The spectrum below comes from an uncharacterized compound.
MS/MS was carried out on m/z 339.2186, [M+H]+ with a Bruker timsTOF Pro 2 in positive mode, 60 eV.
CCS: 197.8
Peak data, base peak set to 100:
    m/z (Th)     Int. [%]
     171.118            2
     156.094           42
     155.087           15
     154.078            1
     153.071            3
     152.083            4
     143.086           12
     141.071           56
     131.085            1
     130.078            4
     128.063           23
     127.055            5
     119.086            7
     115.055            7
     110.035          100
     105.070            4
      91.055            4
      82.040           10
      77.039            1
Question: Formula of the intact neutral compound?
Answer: C20H26N4O
Question: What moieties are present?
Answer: urea, benzene ring, pyrazole
Question: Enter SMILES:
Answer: Cc1cc(C)cc(C2=CCN(C(=O)Nc3ccn(C(C)C)n3)CC2)c1
